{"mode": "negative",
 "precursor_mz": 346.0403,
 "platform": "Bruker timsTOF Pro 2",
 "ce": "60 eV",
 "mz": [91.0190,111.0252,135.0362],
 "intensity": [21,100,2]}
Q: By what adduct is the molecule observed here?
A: [M-H]-
Q: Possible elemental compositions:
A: C16H11ClFN3O3 (+0.8 ppm), C15H16Cl2FNO3 (-4.5 ppm), C11H11ClF5N3O2 (+4.6 ppm), C14H8ClF2N7 (-6.3 ppm), C24H10ClN (-7.5 ppm); 105 CHNOPSFCl formulas within 10 ppm
Q: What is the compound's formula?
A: C16H11ClFN3O3
Q: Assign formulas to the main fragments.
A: 111.0252 C6H4FO-; 91.0190 C6H3O-
Q: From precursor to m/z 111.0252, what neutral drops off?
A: C10H6ClN3O2
Q: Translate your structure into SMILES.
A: O=C(COc1ccc(F)cc1)Nc1nonc1-c1ccc(Cl)cc1
